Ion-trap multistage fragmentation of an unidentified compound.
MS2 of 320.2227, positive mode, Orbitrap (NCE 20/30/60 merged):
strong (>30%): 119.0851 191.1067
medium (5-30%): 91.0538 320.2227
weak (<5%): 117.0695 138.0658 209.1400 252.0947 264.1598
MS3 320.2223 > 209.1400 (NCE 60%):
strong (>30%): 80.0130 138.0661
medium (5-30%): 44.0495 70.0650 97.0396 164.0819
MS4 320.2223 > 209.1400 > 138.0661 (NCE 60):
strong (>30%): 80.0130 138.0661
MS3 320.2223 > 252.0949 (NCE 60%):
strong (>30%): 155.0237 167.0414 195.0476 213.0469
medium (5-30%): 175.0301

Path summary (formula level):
C19H30NO3+ -(C7H11O)-> C12H19NO2+
Question: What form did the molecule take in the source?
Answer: [M+H]+
Question: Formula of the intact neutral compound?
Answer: C19H29NO3
Question: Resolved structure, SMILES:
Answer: Cc1cc(C2OCCO2)c(C)cc1CNC1CCOC(C)(C)C1
